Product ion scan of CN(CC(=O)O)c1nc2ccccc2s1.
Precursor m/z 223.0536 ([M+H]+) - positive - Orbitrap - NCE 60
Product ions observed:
136.0213:999 109.0104:338 177.0479:169 150.0369:74 135.0136:37 149.0292:33 95.0489:31 117.0570:22
